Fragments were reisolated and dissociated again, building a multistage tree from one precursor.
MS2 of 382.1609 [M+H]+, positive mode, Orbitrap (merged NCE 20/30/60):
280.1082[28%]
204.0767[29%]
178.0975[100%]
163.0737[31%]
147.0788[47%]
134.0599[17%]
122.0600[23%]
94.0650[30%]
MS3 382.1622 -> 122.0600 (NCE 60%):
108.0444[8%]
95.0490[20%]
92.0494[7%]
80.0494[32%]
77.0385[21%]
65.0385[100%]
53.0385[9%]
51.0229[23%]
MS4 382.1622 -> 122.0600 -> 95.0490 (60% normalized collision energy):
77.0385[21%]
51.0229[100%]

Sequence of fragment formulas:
C18H20N7O3+ -(C11H12N6O2)-> C7H8NO+ -(CHN)-> C6H7O+
So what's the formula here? C18H19N7O3. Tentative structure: COc1ccc(NC(=O)NCc2cccc(C(N)=O)c2)cc1-n1nnnc1C.
